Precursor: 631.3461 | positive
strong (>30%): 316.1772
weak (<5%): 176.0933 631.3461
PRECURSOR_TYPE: [2M+H]+. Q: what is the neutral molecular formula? C16H21N5O2. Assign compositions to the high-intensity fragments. 316.1772 C16H22N5O2+; 176.0933 C8H10N5+. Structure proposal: O=C(CCC1CCOCC1)Nc1ccc(Cc2nnn[nH]2)cc1. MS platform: Bruker timsTOF Pro 2. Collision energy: 20 eV. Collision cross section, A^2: 238.8.
